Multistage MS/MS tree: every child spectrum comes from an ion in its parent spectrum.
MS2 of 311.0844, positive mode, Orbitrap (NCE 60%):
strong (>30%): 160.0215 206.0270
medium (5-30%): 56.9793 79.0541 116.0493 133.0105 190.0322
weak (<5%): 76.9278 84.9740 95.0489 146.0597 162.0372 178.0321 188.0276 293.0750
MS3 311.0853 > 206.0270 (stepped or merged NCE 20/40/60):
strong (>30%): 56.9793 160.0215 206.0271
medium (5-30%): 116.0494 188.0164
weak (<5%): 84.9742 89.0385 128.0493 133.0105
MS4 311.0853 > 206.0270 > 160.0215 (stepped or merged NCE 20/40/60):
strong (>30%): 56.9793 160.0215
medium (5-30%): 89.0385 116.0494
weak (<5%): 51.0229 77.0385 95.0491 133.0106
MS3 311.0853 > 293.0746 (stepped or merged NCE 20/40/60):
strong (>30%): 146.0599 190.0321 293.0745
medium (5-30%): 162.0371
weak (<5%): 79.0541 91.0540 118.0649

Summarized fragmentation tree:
C17H15N2O2S+ -(H2O)-> C17H13N2OS+
{"adduct": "[M+H-H2O]+", "formula": "C17H16N2O3S", "smiles": "CC(O)(CNC(=O)c1csc(-c2ccccc2)n1)c1ccco1"}
